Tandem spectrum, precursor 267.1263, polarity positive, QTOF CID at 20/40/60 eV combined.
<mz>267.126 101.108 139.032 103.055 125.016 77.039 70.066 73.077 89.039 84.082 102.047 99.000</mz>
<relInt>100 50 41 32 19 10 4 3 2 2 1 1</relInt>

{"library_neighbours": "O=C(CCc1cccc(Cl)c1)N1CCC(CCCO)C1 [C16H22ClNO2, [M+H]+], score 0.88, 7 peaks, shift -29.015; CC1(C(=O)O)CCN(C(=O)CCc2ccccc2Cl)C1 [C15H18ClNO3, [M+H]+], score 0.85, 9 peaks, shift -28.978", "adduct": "[M+H]+", "formula": "C14H19ClN2O", "diagnostic_ions": "125.016 = chlorobenzyl, 77.039 = phenyl, 70.066 = pyrrolinium (proline/pyrrolidine immonium)", "smiles": "CN(C(=O)CCc1ccccc1Cl)C1CCNC1"}
